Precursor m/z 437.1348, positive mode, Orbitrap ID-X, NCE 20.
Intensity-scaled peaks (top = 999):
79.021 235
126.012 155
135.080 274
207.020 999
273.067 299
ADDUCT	[M+H]+
NEUTRAL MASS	436.1289
CANDIDATE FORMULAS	C12H22F6N2O8 (-1.2 ppm), C22H25ClO7 (-3.1 ppm), C21H25FN2O3S2 (-3.5 ppm); 132 CHNOPSFCl formulas within 5 ppm
FORMULA	C22H25ClO7
RDBE	10
CLASS	Diphenylmethanes
SMILES	CCOc1ccc(Cc2cc(C34OCC(CO)(O3)C(O)C(O)C4O)ccc2Cl)cc1
NAME	Ertugliflozin
